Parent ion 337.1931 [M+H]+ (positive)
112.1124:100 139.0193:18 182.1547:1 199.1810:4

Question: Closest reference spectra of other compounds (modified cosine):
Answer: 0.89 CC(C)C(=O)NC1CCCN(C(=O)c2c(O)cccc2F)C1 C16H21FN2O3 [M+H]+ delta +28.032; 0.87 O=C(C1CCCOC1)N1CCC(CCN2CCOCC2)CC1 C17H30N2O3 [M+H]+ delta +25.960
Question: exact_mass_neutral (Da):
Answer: 336.1849
Question: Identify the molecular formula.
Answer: C18H25FN2O3
Question: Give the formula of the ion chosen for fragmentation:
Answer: C18H26FN2O3+
Question: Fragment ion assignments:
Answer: 199.1810 C11H23N2O+, 139.0193 C7H4FO2+, 112.1124 C7H14N+
Question: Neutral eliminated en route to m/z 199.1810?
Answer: C7H3FO2
Question: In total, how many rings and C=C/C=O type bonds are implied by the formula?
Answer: 7
Question: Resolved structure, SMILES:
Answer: O=C(c1cc(F)ccc1O)N1CCC(CCN2CCOCC2)CC1
Question: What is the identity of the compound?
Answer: 4-fluoro-2-{4-[2-(morpholin-4-yl)ethyl]piperidine-1-carbonyl}phenol
Question: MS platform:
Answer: Bruker timsTOF Pro 2
Question: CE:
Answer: 40 eV
Question: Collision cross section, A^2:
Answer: 173.5
